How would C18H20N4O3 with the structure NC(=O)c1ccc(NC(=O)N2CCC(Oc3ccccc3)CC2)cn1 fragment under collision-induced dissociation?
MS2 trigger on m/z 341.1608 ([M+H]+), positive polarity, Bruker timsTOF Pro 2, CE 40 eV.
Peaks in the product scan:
77.039:12 <C6H5+>; 82.066:5 <C5H8N+>
84.081:47 <C5H10N+>; 105.070:4 <C8H9+>
107.050:27 <C7H7O+>; 110.060:43 <C6H8NO+>
119.024:100 <C6H3N2O+>; 133.065:20 <C9H9O+>
137.035:7; 147.019:89 <C7H3N2O2+>
147.080:6 <C10H11O+>; 148.051:84 <C7H6N3O+>
161.097:7 <C11H13O+>; 164.046:14 <C7H6N3O2+>
165.030:4; 174.066:17 <C9H8N3O+>
176.071:48 <C10H10NO2+>; 202.098:66 <C11H12N3O+>
204.102:66 <C12H14NO2+>; 213.066:44 <C12H9N2O2+>
Ion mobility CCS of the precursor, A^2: 192.9
